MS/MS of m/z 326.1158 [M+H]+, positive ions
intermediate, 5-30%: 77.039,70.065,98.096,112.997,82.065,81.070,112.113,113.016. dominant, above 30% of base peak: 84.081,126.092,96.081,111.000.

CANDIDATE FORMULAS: C16H20ClNO4 (+1.3 ppm), C12H21FNO6P (-1.6 ppm), C18H11N7 (+2.9 ppm), C8H18F3N3O7 (-3.6 ppm), C7H16F5N7S (-7.0 ppm); 56 CHNOPSFCl formulas within 10 ppm
FORMULA: C16H20ClNO4
FRAGMENTS: 126.092 C7H12NO+; 111.000 C6H4Cl+; 96.081 C6H10N+; 84.081 C5H10N+; 77.039 C6H5+
GROUPS: carboxylic acid; amide; benzene ring; piperidine; aryl chloride
SMILES: O=C(O)CCC1CCCN(C(=O)COc2ccccc2Cl)C1
NAME: 3-{1-[2-(2-chlorophenoxy)acetyl]piperidin-3-yl}propanoic acid
INSTRUMENT: Bruker timsTOF Pro 2
COLLISION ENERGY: 60 eV
CCS: 172.1
